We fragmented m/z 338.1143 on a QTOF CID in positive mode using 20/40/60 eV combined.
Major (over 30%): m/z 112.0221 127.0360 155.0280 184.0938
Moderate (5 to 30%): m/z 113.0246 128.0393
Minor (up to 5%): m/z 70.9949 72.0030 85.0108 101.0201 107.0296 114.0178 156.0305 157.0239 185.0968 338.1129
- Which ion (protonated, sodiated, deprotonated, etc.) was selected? [M+H]+
- What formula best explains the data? C16H17F2N3OS
- Structure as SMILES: Cc1cnc(CNC(=O)N(Cc2ccc(F)cc2F)C2CC2)s1
